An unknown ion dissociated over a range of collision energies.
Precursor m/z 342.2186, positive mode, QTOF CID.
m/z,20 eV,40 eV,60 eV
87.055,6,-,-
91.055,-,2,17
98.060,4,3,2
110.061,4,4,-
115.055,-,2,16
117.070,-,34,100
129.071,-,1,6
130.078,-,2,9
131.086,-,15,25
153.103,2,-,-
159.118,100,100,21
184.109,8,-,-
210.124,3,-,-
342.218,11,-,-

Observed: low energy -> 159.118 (C12H15+) base peak; high energy -> 117.070 (C9H9+) base peak.
Adduct	[M+H]+
Formula	C20H27N3O2
Smiles	Cc1noc(C)c1CN(C)C(=O)NC(C)c1ccc2c(c1)CCCC2
